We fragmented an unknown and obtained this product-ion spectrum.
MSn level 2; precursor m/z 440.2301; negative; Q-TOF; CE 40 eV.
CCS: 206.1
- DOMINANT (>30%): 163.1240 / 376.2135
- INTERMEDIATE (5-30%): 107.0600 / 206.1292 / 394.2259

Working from [M+HCOO]-: M = 440.2301 - 44.9982 = 395.2319 Da.
37 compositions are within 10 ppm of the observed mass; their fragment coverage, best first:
C22H29N5O2 -0.6 ppm, 100%
C17H30ClN9 +1.6 ppm, 100%
C20H28F3N5 +5.6 ppm, 100%
The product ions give C22H29N5O2 and C17H30ClN9 the same support; formula: C22H29N5O2 (-0.6 ppm, RDBE 11).
Interpretation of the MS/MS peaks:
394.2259 C22H28N5O2-, loss of formic acid from the adduct (CH2O2)
376.2135 C22H26N5O-, loss of CH4O3
206.1292 C11H16N3O-, loss of C12H14N2O3
163.1240 C10H15N2-, loss of C13H15N3O4
107.0600 C6H7N2-, loss of C17H23N3O4
Fragmentation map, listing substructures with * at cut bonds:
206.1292 *NC(=O)c1cnn(CC(C)C)c1C1CC1
163.1240 *c1cnn(CC(C)C)c1C1CC1
107.0600 *c1cnn(*)c1C1CC1
Identified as N-[1-(2-carbamoylphenyl)pyrrolidin-3-yl]-5-cyclopropyl-1-(2-methylpropyl)-1H-pyrazole-4-carboxamide (C22H29N5O2); SMILES: CC(C)Cn1ncc(C(=O)NC2CCN(c3ccccc3C(N)=O)C2)c1C1CC1
